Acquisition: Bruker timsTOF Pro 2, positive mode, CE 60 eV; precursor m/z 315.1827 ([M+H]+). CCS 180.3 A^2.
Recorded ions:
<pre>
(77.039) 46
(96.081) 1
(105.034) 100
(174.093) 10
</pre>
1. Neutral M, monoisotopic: 314.1743
2. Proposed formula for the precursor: C17H23N4O2+
3. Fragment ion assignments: 174.093 C11H12NO+, 105.034 C7H5O+, 77.039 C6H5+
4. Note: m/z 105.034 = C7H5O+
5. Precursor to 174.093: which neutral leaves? C6H11N3O
6. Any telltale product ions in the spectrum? 105.034 = benzoyl, 77.039 = phenyl
7. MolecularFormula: C17H22N4O2
8. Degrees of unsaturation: 9
9. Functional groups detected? amide, tertiary amine, benzene ring, piperidine
10. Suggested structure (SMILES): n1nc(CC)oc1CN1CCC(NC(=O)c2ccccc2)CC1
